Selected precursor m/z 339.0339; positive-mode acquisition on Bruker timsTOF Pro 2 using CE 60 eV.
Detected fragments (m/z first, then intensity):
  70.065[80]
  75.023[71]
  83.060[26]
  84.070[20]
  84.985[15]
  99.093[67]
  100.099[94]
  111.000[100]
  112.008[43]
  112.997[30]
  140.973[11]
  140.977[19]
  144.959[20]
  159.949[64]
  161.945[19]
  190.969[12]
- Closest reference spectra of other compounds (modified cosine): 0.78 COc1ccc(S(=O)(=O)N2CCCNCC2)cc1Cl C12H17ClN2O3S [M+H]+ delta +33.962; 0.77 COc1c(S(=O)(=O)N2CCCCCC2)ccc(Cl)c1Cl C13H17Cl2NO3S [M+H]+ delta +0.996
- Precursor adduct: [M+H]+
- Empirical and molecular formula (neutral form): C12H16Cl2N2O3S
- Assign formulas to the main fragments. 111.000 C6H4Cl+, 100.099 C5H12N2+, 99.093 C5H11N2+, 83.060 C4H7N2+, 70.065 C4H8N+
- Tentative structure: COc1c(S(=O)(=O)N2CCN(C)CC2)ccc(Cl)c1Cl
